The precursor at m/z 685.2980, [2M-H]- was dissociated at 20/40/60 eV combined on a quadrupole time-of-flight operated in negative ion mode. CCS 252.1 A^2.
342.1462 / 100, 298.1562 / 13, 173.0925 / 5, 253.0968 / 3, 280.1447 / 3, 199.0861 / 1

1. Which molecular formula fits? C18H21N3O4
2. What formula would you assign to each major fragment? 342.1462 C18H20N3O4-; 298.1562 C17H20N3O2-; 253.0968 C15H13N2O2-; 173.0925 C7H13N2O3-
3. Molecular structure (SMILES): C(=O)(c1ccc(-c2ccccc2)[nH]1)N1CC(O)C(N(C)CC(=O)O)C1
